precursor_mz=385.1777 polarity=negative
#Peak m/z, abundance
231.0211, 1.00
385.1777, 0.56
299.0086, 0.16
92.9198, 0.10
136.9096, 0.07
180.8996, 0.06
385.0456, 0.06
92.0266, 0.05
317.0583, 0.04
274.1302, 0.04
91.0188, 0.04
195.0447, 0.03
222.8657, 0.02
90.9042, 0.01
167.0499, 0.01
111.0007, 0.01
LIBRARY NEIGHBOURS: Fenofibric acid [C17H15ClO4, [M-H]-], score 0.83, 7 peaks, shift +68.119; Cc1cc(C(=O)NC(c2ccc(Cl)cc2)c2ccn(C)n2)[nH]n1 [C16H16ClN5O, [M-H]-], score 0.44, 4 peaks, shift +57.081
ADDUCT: [M+Cl]-
FORMULA: C20H30O5
CLASS: Organoheterocyclic compounds > Lactones > Gamma butyrolactones
NP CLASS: Terpenoids; Diterpenoids
GROUPS: lactone; alcohol
SMILES: C=C1CCC2C(C)(CO)C(O)CCC2(C)C1CC=C1C(=O)OCC1O
NAME: Andrographolide
REPORTED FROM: Andrographis paniculata
INSTRUMENT: Orbitrap ID-X, MSn scans merged into one pseudo-MS2
COLLISION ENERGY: merged NCE 15/20/40/60
